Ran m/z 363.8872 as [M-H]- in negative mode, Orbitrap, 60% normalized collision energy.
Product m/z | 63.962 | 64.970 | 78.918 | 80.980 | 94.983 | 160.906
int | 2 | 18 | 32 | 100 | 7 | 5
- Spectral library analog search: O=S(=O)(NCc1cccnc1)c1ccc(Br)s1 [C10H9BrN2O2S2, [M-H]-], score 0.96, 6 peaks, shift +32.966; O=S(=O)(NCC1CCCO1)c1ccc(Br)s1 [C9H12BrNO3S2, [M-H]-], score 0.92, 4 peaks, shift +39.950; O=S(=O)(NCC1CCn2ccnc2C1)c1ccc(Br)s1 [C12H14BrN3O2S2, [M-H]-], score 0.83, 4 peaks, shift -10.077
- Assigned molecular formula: C11H9BrClNO2S2
- Which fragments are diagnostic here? 78.918 = bromide
- What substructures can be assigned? sulfonamide, benzene ring, thiophene, aryl chloride, aryl bromide
- Structure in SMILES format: O=S(=O)(NCc1ccc(Cl)cc1)c1ccc(Br)s1
